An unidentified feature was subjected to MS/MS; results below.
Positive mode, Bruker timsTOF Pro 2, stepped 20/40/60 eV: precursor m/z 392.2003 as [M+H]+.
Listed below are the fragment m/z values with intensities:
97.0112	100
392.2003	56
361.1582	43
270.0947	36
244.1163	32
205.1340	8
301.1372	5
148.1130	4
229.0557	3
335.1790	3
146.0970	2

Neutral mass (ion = [M+H]+): 392.2003 - 1.0073 = 391.1930 Da.
Mass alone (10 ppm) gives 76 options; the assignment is C20H29N3O3S, error +0.2 ppm, RDBE 8.
Explained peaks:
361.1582 C19H25N2O3S+, loss of methylamine (CH5N)
301.1372 C17H21N2OS+, loss of C3H9NO2
205.1340 C12H17N2O+, loss of C8H13NO2S
148.1130 C10H14N+, loss of C10H16N2O3S
97.0112 C5H5S+, loss of C15H25N3O3
Each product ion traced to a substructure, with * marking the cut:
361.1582 *C(=O)c1ccc(C2CCCCN2CC(O)COCc2cccs2)n1C
97.0112 *Cc1cccs1
Verdict: CNC(=O)c1ccc(C2CCCCN2CC(O)COCc2cccs2)n1C (formula C20H29N3O3S).
